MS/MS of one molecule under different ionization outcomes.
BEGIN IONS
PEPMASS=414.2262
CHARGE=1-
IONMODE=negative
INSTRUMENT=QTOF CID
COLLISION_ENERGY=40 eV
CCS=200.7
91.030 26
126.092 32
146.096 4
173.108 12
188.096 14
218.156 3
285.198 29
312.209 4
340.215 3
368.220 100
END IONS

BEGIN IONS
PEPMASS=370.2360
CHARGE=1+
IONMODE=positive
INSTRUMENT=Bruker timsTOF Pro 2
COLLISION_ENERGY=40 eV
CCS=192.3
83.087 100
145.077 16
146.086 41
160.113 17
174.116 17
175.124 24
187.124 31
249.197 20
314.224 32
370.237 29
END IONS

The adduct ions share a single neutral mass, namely 369.2280 from 414.2262 as [M+HCOO]-; 369.2287 from 370.2360 as [M+H]+.
{"formula": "C19H27N7O", "fragments": "from the [M+H]+ precursor, 249.197 C15H25N2O+; 187.124 C12H15N2+; 175.124 C11H15N2+; 146.086 C9H10N2+; 83.087 C6H11+", "smiles": "CC1(C(=O)NCC23CCCC2CN(c2ccc4nnnn4n2)C3)CCCC1"}
